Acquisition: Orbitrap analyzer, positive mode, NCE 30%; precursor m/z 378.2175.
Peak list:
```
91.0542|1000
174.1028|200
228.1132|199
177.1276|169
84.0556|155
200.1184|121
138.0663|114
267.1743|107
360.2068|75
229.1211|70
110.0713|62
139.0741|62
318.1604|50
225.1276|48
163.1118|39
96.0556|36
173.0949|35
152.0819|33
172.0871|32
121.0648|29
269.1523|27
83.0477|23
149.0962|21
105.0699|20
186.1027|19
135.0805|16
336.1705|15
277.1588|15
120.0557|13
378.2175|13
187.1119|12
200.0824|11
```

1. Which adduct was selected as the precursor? [M+H]+
2. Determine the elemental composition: C23H27N3O2
3. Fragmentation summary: 360.2068 C23H26N3O+, 228.1132 C13H14N3O+, 200.1184 C12H14N3+, 177.1276 C12H17O+, 174.1028 C10H12N3+, 138.0663 C6H8N3O+, 91.0542 C7H7+, 84.0556 C3H6N3+
4. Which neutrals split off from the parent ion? H2O (water) to 360.2068
5. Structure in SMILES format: Cc1ccc(C(C)C)c(OC(C)C(=O)Nc2ccnn2Cc2ccccc2)c1
